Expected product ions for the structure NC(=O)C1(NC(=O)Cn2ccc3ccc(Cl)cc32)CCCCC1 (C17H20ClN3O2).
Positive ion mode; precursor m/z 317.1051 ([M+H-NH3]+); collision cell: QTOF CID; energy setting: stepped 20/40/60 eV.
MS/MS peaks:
LARGE, > 30 % at m/z 164.0267.
MEDIUM, 5–30 % at m/z 128.0495	289.1099.
SMALL, ≤ 5 % at m/z 101.0394	102.0466	110.0974.
